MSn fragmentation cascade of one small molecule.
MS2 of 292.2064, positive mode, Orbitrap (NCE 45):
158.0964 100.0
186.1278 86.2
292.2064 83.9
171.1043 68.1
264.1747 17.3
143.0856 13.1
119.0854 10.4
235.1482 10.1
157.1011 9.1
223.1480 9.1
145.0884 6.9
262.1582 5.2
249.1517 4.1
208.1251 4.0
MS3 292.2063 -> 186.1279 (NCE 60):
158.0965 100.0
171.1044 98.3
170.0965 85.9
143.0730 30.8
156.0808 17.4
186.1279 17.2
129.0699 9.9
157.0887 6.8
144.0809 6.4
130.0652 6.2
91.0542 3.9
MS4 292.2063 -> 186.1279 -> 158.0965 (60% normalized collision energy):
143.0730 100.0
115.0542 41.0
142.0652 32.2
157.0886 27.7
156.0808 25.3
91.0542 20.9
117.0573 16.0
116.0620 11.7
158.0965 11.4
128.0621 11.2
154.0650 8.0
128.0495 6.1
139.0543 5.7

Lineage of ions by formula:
C21H26N+ -(C8H10)-> C13H16N+ -(C2H4)-> C11H12N+
ADDUCT: [M+H-H2O]+
FORMULA: C21H27NO
SMILES: Cc1cc(C)cc(C(O)(c2cc(C)cc(C)c2)C2CCCN2)c1
